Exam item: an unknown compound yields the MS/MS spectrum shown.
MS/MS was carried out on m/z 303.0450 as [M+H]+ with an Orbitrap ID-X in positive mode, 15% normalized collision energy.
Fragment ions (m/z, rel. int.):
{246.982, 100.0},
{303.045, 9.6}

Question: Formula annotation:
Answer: C10H15BrN4O2
Question: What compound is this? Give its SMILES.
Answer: CC(C)(C)OC(=O)N1CCn2c(Br)nnc2C1
